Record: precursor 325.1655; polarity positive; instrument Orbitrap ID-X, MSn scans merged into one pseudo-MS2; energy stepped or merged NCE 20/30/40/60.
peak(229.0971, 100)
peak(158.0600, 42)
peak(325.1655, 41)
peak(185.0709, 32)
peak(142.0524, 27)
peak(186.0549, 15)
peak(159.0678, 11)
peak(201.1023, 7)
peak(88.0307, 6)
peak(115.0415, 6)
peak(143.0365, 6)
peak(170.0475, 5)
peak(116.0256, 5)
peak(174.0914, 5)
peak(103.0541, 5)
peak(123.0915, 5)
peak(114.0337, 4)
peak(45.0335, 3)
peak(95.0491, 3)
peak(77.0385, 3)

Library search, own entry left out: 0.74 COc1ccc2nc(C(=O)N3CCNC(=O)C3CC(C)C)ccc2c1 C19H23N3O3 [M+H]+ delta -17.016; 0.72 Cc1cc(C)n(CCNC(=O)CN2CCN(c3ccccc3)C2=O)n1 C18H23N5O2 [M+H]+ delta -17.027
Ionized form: [M+H]+
Candidate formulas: C10H21F5N4O2 (-0.8 ppm), C18H20N4O2 (-1.2 ppm), C13H21ClN8 (+1.4 ppm), C10H22ClFN8O (-2.1 ppm), C11H20N10S (-3.4 ppm); 19 CHNOPSFCl formulas within 5 ppm
Write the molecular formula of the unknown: C18H20N4O2
Which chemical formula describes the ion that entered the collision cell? C18H21N4O2+
Best-matching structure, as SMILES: COc1ccc2nccc(C(=O)NCCn3nc(C)cc3C)c2c1
